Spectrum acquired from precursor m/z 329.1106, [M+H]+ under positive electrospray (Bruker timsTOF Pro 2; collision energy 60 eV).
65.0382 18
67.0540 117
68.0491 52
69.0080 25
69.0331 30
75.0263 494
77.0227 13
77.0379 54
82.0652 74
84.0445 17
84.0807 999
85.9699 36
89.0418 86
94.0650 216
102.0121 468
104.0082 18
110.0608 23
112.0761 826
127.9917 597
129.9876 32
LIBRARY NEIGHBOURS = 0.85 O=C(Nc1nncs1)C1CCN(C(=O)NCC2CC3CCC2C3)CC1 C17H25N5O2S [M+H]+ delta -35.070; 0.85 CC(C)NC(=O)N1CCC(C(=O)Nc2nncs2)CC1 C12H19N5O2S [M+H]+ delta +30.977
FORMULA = C13H20N4O2S2
SMILES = CSC(C)CC(=O)N1CCC(C(=O)Nc2nncs2)CC1
